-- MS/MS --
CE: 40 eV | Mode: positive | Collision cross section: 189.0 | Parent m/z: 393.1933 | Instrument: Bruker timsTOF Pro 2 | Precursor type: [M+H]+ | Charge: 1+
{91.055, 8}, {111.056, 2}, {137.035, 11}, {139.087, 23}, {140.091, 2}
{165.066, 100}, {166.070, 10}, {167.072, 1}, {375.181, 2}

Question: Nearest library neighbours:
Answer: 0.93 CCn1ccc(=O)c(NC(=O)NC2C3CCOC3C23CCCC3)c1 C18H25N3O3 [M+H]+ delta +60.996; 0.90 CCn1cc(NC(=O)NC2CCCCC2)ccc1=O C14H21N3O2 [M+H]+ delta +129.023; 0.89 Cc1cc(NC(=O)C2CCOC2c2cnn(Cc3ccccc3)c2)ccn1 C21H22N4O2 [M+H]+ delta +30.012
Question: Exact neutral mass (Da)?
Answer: 392.1848
Question: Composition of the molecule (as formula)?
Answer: C22H24N4O3
Question: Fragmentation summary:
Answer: 165.066 C8H9N2O2+; 139.087 C7H11N2O+; 137.035 C6H5N2O2+; 91.055 C7H7+
Question: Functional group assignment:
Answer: amide, benzene ring, pyridine, pyrazole
Question: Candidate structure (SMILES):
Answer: CCn1ccc(=O)c(NC(=O)C2CCOC2c2cnn(Cc3ccccc3)c2)c1
